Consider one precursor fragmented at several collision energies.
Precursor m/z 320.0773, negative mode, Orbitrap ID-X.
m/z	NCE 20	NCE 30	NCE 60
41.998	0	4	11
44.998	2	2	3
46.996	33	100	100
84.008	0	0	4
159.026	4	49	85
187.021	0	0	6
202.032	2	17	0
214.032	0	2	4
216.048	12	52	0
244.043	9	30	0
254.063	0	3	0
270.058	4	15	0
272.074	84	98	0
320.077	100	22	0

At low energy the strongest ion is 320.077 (C16H18NO2S2-), but at high energy 46.996 (CH3S-) outgrows it.
adduct	[M-H]-
fragments	272.074 C15H14NO2S-; 244.043 C13H10NO2S-; 216.048 C12H10NOS-; 202.032 C11H8NOS-; 159.026 C10H7S-; 46.996 CH3S-; 41.998 CNO-
formula	C16H19NO2S2
smiles	CSCCC(O)CNC(=O)c1ccc(-c2ccsc2)cc1
name	N-[2-hydroxy-4-(methylsulfanyl)butyl]-4-(thiophen-3-yl)benzamide
